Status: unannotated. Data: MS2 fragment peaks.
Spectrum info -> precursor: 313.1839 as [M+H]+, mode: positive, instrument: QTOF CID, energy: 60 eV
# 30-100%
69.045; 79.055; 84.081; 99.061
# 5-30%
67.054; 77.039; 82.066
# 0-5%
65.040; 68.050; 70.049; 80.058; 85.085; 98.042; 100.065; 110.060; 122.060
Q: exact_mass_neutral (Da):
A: 312.1762
Q: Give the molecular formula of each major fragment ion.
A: 99.061 C6H8F+, 84.081 C5H10N+, 69.045 C3H5N2+
Q: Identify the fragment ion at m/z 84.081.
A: C5H10N+
Q: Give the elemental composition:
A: C15H22F2N4O
Q: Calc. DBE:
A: 6
Q: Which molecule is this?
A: N-(4,4-difluorocyclohexyl)-4-(1H-imidazol-1-yl)piperidine-1-carboxamide
Q: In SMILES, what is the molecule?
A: O=C(NC1CCC(F)(F)CC1)N1CCC(n2ccnc2)CC1
